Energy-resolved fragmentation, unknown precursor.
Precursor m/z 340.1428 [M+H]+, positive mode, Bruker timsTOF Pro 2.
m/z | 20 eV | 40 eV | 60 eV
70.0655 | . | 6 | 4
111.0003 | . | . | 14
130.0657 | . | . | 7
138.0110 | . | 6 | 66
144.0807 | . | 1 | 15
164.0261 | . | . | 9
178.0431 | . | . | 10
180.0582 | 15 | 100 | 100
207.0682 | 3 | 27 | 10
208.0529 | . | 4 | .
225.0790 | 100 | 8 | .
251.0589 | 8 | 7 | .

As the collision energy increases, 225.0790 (C11H14ClN2O+) gives way to 180.0582 (C10H11ClN+) as the dominant ion.
Q: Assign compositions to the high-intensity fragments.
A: 225.0790 C11H14ClN2O+, 207.0682 C11H12ClN2+, 180.0582 C10H11ClN+, 144.0807 C10H10N+, 138.0110 C7H5ClN+, 111.0003 C6H4Cl+
Q: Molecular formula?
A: C16H22ClN3O3
Q: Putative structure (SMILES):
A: CCC(CO)NC(=O)NC1CCCN(c2ccccc2Cl)C1=O
